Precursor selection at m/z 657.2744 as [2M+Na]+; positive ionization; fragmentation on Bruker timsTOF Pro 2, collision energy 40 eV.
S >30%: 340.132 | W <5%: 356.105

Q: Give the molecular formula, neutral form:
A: C18H20FNO3
